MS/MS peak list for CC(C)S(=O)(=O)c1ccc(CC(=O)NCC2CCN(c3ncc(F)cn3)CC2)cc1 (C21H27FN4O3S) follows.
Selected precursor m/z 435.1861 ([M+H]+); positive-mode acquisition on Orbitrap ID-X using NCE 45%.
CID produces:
209.1204|54,197.0634|21 [C10H13O2S+],194.1089|999 [C10H13FN3+],192.0934|362 [C10H11FN3+],165.0005|26 [C8H5O2S+],140.0619|62 [C6H7FN3+],139.0214|36 [C7H7OS+],126.0460|178 [C5H5FN3+],107.0490|149 [C7H7O+],98.0963|51 [C6H12N+],96.0805|72 [C6H10N+]
